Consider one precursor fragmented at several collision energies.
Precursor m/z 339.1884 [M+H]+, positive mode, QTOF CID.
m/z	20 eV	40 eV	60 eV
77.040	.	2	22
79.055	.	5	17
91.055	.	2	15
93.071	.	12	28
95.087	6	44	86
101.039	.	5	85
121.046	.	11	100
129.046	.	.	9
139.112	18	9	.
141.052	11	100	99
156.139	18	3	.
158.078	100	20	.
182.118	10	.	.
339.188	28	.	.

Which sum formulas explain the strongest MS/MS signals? 182.118 C10H16NO2+, 158.078 C8H10F2N+, 156.139 C9H18NO+, 141.052 C8H7F2+, 139.112 C9H15O+, 95.087 C7H11+. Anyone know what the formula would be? C18H24F2N2O2. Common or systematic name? 1-[2-(2,5-difluorophenyl)ethyl]-3-{8-oxaspiro[4.5]decan-1-yl}urea. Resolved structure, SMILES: O=C(NCCc1cc(F)ccc1F)NC1CCCC12CCOCC2.
